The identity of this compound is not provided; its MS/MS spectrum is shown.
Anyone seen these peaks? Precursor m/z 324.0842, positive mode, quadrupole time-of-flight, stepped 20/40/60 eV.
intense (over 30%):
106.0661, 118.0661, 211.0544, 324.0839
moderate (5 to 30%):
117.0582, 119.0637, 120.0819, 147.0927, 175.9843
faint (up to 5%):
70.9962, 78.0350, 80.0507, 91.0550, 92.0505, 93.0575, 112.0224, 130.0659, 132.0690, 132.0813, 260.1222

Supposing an [M+H]+ ion, M works out to 324.0842 - 1.0073 = 323.0769 Da.
Mass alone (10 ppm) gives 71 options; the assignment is C14H17N3O2S2, error +2.2 ppm, RDBE 8.
Product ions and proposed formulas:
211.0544 C9H11N2O2S+, loss of C5H7NS
147.0927 C9H11N2+, loss of C5H7NO2S2
120.0819 C8H10N+, loss of C6H8N2O2S2
118.0661 C8H8N+, loss of C6H10N2O2S2
106.0661 C7H8N+, loss of C7H10N2O2S2
Structural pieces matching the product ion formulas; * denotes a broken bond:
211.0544 *S(=O)(=O)N1CCC(c2ccccn2)C1
147.0927 *N1CCC(c2ccccn2)C1
The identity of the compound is Cc1nc(C)c(S(=O)(=O)N2CCC(c3ccccn3)C2)s1, formula C14H17N3O2S2.
